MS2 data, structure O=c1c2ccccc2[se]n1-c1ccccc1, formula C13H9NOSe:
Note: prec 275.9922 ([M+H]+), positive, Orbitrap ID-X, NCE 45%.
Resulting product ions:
65.0386 = 14%; 92.0495 = 30%; 94.0413 = 11%; 95.0491 = 8%; 105.0336 = 19%; 155.9474 = 14%; 156.9553 = 24%; 167.0732 = 8%; 168.0809 = 6%; 169.9508 = 8% <C6H4NSe+>; 183.9426 = 100%; 195.0683 = 19%; 196.0761 = 96%; 197.9457 = 35% <C7H4NOSe+>; 199.9616 = 4% <C7H6NOSe+>; 275.9930 = 36% <C13H10NOSe+>
